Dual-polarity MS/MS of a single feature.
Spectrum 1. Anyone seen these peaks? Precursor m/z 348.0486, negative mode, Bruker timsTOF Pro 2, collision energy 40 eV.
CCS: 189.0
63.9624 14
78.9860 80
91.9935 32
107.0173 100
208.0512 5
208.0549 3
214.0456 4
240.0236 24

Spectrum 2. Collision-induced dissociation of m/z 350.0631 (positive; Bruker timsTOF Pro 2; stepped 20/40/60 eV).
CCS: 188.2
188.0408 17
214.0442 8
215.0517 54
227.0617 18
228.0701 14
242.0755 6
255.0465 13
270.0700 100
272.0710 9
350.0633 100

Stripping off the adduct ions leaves 349.0559 from 348.0486 as [M-H]-; 349.0558 from 350.0631 as [M+H]+.
FORMULA	C15H15N3O3S2
FRAGMENTS	from the [M+H]+ precursor, 270.0700 C14H12N3OS+; 242.0755 C13H12N3S+; 228.0701 C10H14NO3S+; 214.0442 C11H8N3S+
SMILES	CC(C(=O)Nc1ccc(-c2cn3ccsc3n2)cc1)S(C)(=O)=O
NAME	N-(4-{imidazo[2,1-b][1,3]thiazol-6-yl}phenyl)-2-methanesulfonylpropanamide
